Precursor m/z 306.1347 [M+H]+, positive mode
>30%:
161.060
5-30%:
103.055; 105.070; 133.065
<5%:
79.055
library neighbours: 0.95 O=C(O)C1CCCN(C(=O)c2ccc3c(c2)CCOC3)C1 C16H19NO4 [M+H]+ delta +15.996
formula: C16H19NO5
precursor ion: C16H20NO5+
fragments: 161.060 C10H9O2+; 133.065 C9H9O+; 103.055 C8H7+
groups: carboxylic acid, amide, benzene ring, morpholine
smiles: CC1CN(C(=O)c2ccc3c(c2)CCOC3)CC(C(=O)O)O1
instrument: Bruker timsTOF Pro 2
collision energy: 40 eV
